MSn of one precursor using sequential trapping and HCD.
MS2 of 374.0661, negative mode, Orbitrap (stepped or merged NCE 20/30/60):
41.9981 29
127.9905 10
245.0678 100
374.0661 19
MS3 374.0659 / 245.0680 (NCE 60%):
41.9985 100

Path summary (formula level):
C16H13ClN5O4-, minus C5H4ClNO gives C11H9N4O3-
Question: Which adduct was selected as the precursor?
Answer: [M-H]-
Question: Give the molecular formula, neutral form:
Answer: C16H14ClN5O4
Question: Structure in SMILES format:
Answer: Cn1c(=O)[nH]c(=O)c2cc(C(=O)NCCOc3ncccc3Cl)cnc21
